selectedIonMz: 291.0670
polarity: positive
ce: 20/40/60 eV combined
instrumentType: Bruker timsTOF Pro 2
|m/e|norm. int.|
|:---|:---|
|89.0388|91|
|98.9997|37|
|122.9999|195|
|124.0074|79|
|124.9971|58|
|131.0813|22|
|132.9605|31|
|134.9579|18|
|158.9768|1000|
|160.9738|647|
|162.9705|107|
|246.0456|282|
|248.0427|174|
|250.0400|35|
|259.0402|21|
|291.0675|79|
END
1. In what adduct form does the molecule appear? [M+H]+
2. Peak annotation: 246.0456 C11H14Cl2NO+; 158.9768 C7H5Cl2+; 124.0074 C7H5Cl+; 122.9999 C7H4Cl+; 89.0388 C7H5+
3. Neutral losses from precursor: CH3NO (formamide (or NH3 + CO)) to 246.0456
4. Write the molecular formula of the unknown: C12H16Cl2N2O2
5. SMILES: COCCN(CC(N)=O)Cc1ccc(Cl)c(Cl)c1
6. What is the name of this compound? 2-{[(3,4-dichlorophenyl)methyl](2-methoxyethyl)amino}acetamide
